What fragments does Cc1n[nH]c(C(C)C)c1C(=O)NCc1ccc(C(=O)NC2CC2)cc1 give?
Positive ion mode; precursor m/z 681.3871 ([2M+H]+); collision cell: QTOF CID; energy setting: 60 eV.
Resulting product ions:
strong (>30%): 151.0880 284.1400
medium (5-30%): 125.1063
weak (<5%): 146.0950 160.0403
CCS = 263.9
